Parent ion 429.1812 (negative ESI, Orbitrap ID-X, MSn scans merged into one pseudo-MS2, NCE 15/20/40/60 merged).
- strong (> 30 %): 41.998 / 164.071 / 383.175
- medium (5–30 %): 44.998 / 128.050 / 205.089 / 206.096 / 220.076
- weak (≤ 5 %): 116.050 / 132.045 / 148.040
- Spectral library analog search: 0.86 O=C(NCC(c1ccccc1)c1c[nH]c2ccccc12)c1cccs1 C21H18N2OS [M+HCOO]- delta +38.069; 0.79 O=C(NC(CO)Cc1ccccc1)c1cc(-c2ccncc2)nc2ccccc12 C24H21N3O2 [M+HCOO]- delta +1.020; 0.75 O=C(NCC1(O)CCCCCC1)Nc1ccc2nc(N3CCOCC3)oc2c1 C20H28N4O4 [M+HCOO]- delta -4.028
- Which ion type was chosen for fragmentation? [M+HCOO]-
- Neutral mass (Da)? 384.1838
- Write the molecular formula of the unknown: C25H24N2O2
- Structure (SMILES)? c1cc(OCC)ccc1C(=O)NCC(c1ccccc1)c1c[nH]c2ccccc12
